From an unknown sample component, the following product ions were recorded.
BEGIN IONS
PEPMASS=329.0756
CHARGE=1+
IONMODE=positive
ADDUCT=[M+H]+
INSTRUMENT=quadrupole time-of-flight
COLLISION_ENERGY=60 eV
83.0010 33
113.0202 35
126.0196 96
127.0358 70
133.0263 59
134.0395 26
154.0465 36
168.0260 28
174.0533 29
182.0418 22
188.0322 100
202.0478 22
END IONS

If [M+H]+ is correct, the neutral compound is 329.0756 - 1.0073 = 328.0683 Da.
Even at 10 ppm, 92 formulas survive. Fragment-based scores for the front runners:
C8H15F2N6O2PS +0.1 ppm, 100%
C10H21N2O4PS2 +0.9 ppm, 100%
C14H11F3N2O4 +3.8 ppm, 100%
Equal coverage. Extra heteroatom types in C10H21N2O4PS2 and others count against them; C14H11F3N2O4 stands (+3.8 ppm, RDBE 9).
Peak-by-peak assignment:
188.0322 C8H5F3NO+, loss of C6H7NO3
174.0533 C8H7F3N+, loss of C6H5NO4
168.0260 C8H4F2NO+, loss of C6H8FNO3
154.0465 C8H6F2N+, loss of C6H6FNO4
133.0263 C6H4F3+, loss of C8H8N2O4
127.0358 C7H5F2+, loss of C7H7FN2O4
113.0202 C6H3F2+, loss of C8H9FN2O4
The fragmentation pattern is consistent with COc1cc(C(=O)N2CCOc3c2cccc3C(F)(F)F)on1, formula C14H11F3N2O4.
